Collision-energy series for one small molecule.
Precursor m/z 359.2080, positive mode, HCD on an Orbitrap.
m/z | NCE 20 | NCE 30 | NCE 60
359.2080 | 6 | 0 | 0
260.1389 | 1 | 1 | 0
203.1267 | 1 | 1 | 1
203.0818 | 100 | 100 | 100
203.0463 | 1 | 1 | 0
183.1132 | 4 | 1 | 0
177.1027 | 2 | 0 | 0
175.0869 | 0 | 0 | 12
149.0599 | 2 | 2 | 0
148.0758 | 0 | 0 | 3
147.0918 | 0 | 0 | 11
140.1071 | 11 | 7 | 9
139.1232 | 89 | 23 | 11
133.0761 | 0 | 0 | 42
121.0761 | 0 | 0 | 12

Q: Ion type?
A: [M+H]+
Q: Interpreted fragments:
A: 203.0818 C11H11N2O2+, 175.0869 C10H11N2O+, 147.0918 C9H11N2+, 140.1071 C8H14NO+, 139.1232 C8H15N2+, 133.0761 C8H9N2+, 121.0761 C7H9N2+
Q: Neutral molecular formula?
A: C19H26N4O3
Q: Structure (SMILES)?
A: CC(CNC(=O)c1ccc2c(c1)NC(=O)CCN2C)N1CCCCC1=O
